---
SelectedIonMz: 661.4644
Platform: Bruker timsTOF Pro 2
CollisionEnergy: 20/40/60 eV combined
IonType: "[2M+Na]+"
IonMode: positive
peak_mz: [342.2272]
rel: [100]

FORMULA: C17H29N5O
PRECURSOR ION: C34H58N10NaO2+
FRAGMENTS: 342.2272 C17H29N5NaO+
